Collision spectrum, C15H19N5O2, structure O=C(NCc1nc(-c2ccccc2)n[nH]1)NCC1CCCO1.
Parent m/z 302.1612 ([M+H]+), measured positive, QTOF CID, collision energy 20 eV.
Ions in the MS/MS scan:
85.0654 = 30 "C5H9O+"
102.0918 = 165 "C5H12NO+"
158.0718 = 143 "C9H8N3+"
175.0985 = 1000 "C9H11N4+"
201.0777 = 102 "C10H9N4O+"
302.1618 = 45 "C15H20N5O2+"
Collision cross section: 173.8
